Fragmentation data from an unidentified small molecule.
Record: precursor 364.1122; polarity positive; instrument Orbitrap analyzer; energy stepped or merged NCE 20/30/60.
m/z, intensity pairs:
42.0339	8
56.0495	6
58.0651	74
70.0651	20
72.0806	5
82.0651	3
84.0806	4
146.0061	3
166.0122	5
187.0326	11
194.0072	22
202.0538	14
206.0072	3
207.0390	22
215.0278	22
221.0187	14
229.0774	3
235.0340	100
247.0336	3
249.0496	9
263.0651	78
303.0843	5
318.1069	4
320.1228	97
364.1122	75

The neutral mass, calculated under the [M+H]+ assumption, is 364.1122 - 1.0073 = 363.1049 Da.
Elemental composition C17H18FN3O3S (-1.0 ppm, RDBE 10), picked from 53 formulas within 5 ppm.
MS2 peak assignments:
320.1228 C16H19FN3OS+, loss of carbon dioxide (CO2)
263.0651 C13H12FN2OS+, loss of C4H7NO2
235.0340 C11H8FN2OS+, loss of C6H11NO2
221.0187 C10H6FN2OS+, loss of C7H13NO2
215.0278 C11H7N2OS+, loss of C6H12FNO2
207.0390 C10H8FN2S+, loss of C7H11NO3
194.0072 C9H5FNOS+, loss of C8H14N2O2
70.0651 C4H8N+, loss of C13H11FN2O3S
58.0651 C3H8N+, loss of C14H11FN2O3S
Fragments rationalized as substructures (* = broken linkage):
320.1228 *c1cn2c3c(c(N4CCN(C)CC4)c(F)cc3c1=O)SCC2
Identity: Rufloxacin, C17H18FN3O3S, structure CN1CCN(c2c(F)cc3c(=O)c(C(=O)O)cn4c3c2SCC4)CC1.
